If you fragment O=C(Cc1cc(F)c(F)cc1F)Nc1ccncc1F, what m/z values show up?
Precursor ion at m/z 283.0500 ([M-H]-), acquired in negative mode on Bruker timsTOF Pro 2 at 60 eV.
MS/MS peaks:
-----
{105.0147, 100}
{125.0206, 57}
{85.0083, 47}
{145.0273, 26}
{175.0304, 18}
{170.0216, 3}
{111.0369, 3}
{195.0373, 3}
{151.0008, 3}
{123.0053, 2}
-----
CCS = 156.3
